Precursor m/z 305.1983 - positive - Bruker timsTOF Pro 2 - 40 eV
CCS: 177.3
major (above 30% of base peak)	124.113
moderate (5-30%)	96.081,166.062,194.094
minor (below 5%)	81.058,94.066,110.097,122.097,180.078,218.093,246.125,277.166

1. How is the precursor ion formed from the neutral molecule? [M+H]+
2. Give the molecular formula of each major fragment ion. 218.093 C11H12N3O2+, 194.094 C9H12N3O2+, 166.062 C7H8N3O2+, 124.113 C8H14N+, 96.081 C6H10N+
3. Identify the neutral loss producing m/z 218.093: C5H13N
4. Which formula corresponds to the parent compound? C16H24N4O2
5. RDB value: 7
6. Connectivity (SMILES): CCOC(=O)c1cnc(N2CCC3(CCCN3C)C2)nc1C
